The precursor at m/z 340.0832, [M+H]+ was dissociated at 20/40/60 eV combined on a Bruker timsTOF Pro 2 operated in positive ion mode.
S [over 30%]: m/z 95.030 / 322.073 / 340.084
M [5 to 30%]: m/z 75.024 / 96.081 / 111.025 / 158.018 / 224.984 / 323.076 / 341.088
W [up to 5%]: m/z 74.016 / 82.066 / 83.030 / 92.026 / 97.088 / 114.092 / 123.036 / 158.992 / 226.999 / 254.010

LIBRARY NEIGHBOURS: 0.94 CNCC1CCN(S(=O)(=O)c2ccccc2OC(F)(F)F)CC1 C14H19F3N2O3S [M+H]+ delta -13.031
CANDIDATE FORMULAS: C13H16F3NO4S (+2.1 ppm), C10H21Cl2F2N3OS (+2.6 ppm), C18H14ClN3O2 (-4.5 ppm), C13H17ClF3N3S (-7.2 ppm), C13H14ClN5O4 (+7.3 ppm); 89 CHNOPSFCl formulas within 10 ppm
FORMULA: C13H16F3NO4S
NEUTRAL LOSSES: H2O (water) to 322.073
SMILES: CC1CN(S(=O)(=O)c2ccccc2OC(F)(F)F)CC1CO
